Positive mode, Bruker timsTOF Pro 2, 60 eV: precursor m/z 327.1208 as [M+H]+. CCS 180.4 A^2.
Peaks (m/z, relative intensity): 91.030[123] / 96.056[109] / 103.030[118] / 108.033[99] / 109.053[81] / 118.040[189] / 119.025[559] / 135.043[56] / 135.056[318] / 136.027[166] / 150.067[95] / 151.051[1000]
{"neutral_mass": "326.1127", "precursor_ion": "C15H15N6O3+", "fragments": "135.056 C7H7N2O+; 119.025 C6H3N2O+; 118.040 C6H4N3+", "formula": "C15H14N6O3", "rdbe": "12", "groups": "lactam; methoxy; pyridine; pyrazole", "smiles": "COc1cc(-c2noc(C3CC(=O)N(c4cn[nH]c4)C3)n2)ccn1"}
